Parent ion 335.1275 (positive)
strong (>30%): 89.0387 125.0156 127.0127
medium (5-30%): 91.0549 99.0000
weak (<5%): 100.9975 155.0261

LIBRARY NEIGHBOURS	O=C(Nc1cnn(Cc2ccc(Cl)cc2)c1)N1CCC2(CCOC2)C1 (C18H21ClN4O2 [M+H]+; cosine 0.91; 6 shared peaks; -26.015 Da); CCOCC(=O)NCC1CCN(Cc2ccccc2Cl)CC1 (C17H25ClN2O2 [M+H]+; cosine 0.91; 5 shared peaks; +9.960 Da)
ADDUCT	[M+H]+
FORMULA	C16H19ClN4O2
SMILES	COc1cccc(Cl)c1CN1CCN(c2cnn(C)c2)C(=O)C1
INSTRUMENT	Bruker timsTOF Pro 2
COLLISION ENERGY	60 eV
CCS	179.4
